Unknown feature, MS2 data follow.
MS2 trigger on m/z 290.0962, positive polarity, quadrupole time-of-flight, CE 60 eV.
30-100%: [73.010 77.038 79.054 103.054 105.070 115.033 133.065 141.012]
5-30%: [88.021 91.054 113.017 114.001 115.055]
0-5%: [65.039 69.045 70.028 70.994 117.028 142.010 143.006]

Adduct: [M+H]+
Neutral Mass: 289.0885
Precursor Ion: C14H16N3O2S+
Fragments: 141.012 C5H5N2OS+, 115.033 C4H7N2S+, 105.070 C8H9+, 79.054 C6H7+, 77.038 C6H5+
Diagnostic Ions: 91.054 = benzyl/tropylium; 77.038 = phenyl
Formula: C14H15N3O2S
Rdbe: 9
Groups: alcohol, urea, benzene ring, thiazole
Smiles: Cc1cnc(NC(=O)NC2c3ccccc3CC2O)s1
